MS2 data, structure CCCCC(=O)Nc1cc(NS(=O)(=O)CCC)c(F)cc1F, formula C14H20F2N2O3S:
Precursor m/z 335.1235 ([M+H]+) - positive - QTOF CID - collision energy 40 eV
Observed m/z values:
mz:144.050 int:100
mz:116.031 int:83
mz:143.042 int:65
mz:227.100 int:25
mz:146.072 int:19
mz:125.052 int:19
mz:200.089 int:18
mz:191.009 int:16
mz:85.065 int:11
mz:207.094 int:9
mz:165.047 int:5
mz:178.055 int:5
Collision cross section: 176.0
